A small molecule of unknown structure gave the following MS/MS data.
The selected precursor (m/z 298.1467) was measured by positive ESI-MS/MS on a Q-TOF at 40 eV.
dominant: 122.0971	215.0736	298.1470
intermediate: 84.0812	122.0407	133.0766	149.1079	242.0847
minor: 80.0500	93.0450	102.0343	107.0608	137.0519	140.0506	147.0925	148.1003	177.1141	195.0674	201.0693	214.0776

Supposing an [M+H]+ ion, M works out to 298.1467 - 1.0073 = 297.1394 Da.
Against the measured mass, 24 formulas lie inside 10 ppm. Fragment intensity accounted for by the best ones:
C16H16FN5 +1.5 ppm, 97%
C9H24N5O2PS +2.0 ppm, 76%
C8H20FN7O2S +3.7 ppm, 81%
The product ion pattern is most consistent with C16H16FN5 (mass error +1.5 ppm, RDBE 11).
Sub-formulas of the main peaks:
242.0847 C12H9FN5+, loss of C4H8
215.0736 C11H8FN4+, loss of C5H9N
84.0812 C5H10N+, loss of C11H7FN4
Here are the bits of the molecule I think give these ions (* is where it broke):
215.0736 *c1ccc2nnc(-c3ccccc3F)n2n1
84.0812 *N1CCC(C)C1
This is 1-[3-(2-fluorophenyl)-[1,2,4]triazolo[4,3-b]pyridazin-6-yl]-3-methylpyrrolidine (C16H16FN5): CC1CCN(c2ccc3nnc(-c4ccccc4F)n3n2)C1
Mirror-image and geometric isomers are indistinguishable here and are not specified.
